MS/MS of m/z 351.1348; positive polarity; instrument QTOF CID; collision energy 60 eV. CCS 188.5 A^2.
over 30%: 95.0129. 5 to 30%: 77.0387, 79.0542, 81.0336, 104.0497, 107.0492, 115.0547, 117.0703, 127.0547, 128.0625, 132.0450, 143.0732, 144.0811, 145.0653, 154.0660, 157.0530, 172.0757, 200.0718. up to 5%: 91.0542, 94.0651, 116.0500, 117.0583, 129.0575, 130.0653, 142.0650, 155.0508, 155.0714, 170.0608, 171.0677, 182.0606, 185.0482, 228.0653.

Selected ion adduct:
[M+H]+
PRECURSOR_FORMULA:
C20H19N2O4+
Note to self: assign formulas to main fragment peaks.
144.0811 C10H10N+; 95.0129 C5H3O2+; 77.0387 C6H5+
Formula:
C20H18N2O4
Count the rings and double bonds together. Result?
13
Which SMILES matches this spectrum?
Cc1ccc(NC(=O)c2ccc(C)c(NC(=O)c3ccco3)c2)c(O)c1
